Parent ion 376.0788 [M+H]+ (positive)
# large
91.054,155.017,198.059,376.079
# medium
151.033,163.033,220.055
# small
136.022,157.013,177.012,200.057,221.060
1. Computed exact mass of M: 375.0711
2. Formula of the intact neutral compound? C17H17N3O3S2
3. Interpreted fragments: 220.055 C10H10N3OS+; 198.059 C9H12NO2S+; 163.033 C8H7N2S+; 155.017 C7H7O2S+; 151.033 C7H7N2S+; 91.054 C7H7+
4. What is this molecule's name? N-(1,3-benzothiazol-2-yl)-2-(N-methyl-4-methylbenzenesulfonamido)acetamide
5. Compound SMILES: Cc1ccc(S(=O)(=O)N(C)CC(=O)Nc2nc3ccccc3s2)cc1
6. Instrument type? Bruker timsTOF Pro 2
7. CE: 20/40/60 eV combined
8. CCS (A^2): 187.1
